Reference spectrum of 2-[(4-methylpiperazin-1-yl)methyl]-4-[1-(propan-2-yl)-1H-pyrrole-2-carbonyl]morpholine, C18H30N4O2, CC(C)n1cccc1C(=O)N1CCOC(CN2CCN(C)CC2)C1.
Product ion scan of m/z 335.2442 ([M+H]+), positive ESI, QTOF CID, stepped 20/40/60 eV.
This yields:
(66.034 40) "C4H4N+", (94.029 723) "C5H4NO+", (113.108 30) "C6H13N2+", (136.076 865) "C8H10NO+", (226.155 55) "C11H20N3O2+", (235.144 26) "C13H19N2O2+", (335.245 1000) "C18H31N4O2+"
